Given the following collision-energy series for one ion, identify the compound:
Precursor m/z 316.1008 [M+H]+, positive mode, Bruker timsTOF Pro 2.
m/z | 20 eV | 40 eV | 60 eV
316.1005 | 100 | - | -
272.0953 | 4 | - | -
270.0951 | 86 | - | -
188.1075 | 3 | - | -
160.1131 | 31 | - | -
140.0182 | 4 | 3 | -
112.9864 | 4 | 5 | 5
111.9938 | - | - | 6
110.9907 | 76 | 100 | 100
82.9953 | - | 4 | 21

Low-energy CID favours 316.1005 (C17H18NO3S+), whereas high-energy CID favours 110.9907 (C5H3OS+).
What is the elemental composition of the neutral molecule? C17H17NO3S. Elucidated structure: C1(C(=O)O)(c2ccccc2)CCN(C(=O)c2ccsc2)CC1.
